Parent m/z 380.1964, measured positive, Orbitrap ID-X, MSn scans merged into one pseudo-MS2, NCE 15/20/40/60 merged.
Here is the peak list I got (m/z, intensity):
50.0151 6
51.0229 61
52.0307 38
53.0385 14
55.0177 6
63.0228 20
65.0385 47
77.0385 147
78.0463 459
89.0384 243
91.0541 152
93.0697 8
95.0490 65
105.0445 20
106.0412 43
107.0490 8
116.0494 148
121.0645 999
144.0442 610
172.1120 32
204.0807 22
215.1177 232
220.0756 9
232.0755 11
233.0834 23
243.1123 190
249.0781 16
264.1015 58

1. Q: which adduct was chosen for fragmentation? [M+H]+
2. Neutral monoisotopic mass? 379.1896
3. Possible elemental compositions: C14H29N5O5S (+0.5 ppm), C22H25N3O3 (-1.2 ppm), C16H26N7O2P (+1.5 ppm), C15H22FN9O2 (+2.8 ppm), C11H27F2N5O7 (+3.3 ppm); 28 CHNOPSFCl formulas within 5 ppm
4. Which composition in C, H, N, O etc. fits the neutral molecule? C22H25N3O3
5. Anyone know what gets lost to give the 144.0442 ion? C13H20N2O2
6. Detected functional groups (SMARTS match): amide, methoxy, benzene ring, indole
7. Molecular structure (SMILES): COc1ccc(CNC(=O)C(NC(=O)c2cc3ccccc3[nH]2)C(C)C)cc1
8. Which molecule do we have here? EiM08-08769
